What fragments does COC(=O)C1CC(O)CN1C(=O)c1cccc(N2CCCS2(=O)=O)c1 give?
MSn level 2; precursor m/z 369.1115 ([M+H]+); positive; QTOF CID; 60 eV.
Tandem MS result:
mz: 77.038 78.034 79.054 91.055 103.055 104.050 105.070 108.045 115.054 117.058 120.045 121.052 130.066 131.074 132.045 132.081 146.060 147.067 196.043 224.038
height: 201 110 76 50 67 999 216 37 63 391 91 74 148 113 155 245 81 47 149 232
ion: [C6H5+] [C5H4N+] [C6H7+] - [C8H7+] [C7H6N+] - [C6H6NO+] [C9H7+] [C8H7N+] [C7H6NO+] [C7H7NO+] [C9H8N+] [C9H9N+] [C8H6NO+] [C9H10N+] [C9H8NO+] - [C9H10NO2S+] [C10H10NO3S+]
CCS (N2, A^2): 177.7
